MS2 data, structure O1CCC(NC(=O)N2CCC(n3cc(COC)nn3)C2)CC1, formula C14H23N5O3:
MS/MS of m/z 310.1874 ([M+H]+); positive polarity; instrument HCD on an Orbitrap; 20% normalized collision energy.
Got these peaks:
over 30% | 70.0650,181.0971,123.0915
5 to 30% | 197.1283,71.0490,113.0708,112.0391,94.0650,96.0442,155.1177,310.1869,282.1815
